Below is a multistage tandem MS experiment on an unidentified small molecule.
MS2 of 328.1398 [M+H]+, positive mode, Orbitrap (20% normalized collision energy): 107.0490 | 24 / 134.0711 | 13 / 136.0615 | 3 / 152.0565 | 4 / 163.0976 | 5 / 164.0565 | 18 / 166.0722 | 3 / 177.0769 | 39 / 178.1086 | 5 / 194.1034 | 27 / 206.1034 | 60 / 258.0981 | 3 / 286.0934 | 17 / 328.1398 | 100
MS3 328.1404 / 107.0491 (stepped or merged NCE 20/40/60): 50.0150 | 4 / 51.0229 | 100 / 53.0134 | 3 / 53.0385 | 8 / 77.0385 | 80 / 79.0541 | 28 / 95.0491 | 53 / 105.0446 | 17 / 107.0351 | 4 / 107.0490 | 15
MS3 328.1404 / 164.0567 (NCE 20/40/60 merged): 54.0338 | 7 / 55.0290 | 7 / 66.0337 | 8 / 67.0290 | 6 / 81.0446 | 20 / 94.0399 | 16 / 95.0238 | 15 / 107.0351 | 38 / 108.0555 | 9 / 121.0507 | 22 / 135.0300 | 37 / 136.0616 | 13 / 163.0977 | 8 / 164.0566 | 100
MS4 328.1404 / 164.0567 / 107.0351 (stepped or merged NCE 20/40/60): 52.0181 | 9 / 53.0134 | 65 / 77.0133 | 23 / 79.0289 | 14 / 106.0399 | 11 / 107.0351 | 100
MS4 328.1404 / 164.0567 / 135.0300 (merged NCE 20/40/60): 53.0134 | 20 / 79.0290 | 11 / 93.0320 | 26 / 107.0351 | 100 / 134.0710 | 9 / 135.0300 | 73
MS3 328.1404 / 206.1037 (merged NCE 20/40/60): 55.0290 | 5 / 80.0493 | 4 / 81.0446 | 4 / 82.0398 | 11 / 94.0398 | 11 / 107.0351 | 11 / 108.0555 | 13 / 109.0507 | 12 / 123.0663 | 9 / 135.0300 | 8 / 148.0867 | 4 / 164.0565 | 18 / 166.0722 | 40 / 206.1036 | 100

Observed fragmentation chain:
C16H18N5O3+, minus C9H11N5O2 gives C7H7O+
C16H18N5O3+, minus C10H12O2 gives C6H6N5O+, minus C2H3NO gives C4H3N4+
C16H18N5O3+, minus C10H12O2 gives C6H6N5O+, minus CH3N gives C5H3N4O+
C16H18N5O3+, minus C7H6O2 gives C9H12N5O+
Chemical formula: C16H17N5O3. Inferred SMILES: CC(C)n1nccc1-c1nnc(NC(=O)COc2ccccc2)o1.
